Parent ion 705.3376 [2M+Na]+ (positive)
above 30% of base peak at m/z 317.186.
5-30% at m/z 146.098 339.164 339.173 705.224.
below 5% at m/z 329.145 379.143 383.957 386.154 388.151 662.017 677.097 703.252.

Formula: C19H23N3O3
Fragments: 146.098 C10H12N+
Smiles: C(CC)n1nc(C(=O)N(C)Cc2ccc(OCC=C)cc2)ccc1=O
Instrument: Bruker timsTOF Pro 2
Collision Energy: 20 eV
Ccs: 241.2
